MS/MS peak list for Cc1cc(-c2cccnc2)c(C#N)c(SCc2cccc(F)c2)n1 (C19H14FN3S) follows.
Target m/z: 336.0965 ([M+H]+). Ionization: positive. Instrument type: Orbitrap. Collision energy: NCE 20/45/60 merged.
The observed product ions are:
MZ | RA
:-: | :-:
336.0961 | 100.0
227.0512 | 74.6
183.0790 | 22.1
226.0434 | 18.1
182.0713 | 16.8
212.0277 | 13.8
109.0447 | 9.4
303.1168 | 8.5
302.1088 | 6.1
169.0760 | 4.8
181.0763 | 2.7
